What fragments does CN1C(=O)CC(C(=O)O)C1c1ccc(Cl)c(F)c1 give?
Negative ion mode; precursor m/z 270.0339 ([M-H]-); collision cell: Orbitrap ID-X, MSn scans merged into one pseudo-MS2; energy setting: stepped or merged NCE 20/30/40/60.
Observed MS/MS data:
Faint [up to 5%]: 95.030 [C6H4F-]
Moderate [5 to 30%]: 182.989 [C8H3ClFNO-] 226.043 [C11H10ClFNO-]
Intense [over 30%]: 169.022 [C9H7ClF-] 175.044 [C10H6FNO-] 190.067 [C11H9FNO-] 198.012 [C9H6ClFNO-] 270.033 [C12H10ClFNO3-]
